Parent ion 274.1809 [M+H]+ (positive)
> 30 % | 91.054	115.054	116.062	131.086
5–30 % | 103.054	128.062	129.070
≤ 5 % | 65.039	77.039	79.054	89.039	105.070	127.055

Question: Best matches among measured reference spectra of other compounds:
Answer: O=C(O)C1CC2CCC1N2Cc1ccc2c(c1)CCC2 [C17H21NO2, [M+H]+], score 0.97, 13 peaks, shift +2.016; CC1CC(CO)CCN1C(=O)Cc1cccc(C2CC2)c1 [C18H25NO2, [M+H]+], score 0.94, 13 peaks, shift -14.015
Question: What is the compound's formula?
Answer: C17H23NO2
Question: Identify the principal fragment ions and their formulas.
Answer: 131.086 C10H11+, 129.070 C10H9+, 116.062 C9H8+, 115.054 C9H7+, 91.054 C7H7+
Question: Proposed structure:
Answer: c12cc(CN3CCC(C)(C(=O)O)CC3)ccc1CCC2
Question: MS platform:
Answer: Bruker timsTOF Pro 2
Question: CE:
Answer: 60 eV
Question: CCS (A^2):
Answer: 170.4
